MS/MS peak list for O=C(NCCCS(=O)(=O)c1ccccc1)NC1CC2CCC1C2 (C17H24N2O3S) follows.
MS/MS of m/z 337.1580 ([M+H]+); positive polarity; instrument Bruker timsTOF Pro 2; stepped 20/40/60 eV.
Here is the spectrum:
#M/Z;rel_int
77.0385;506
95.0855;99
125.0059;117
141.0009;323
183.0482;606
200.0746;1000
202.0712;45
337.1585;50
CCS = 182.7
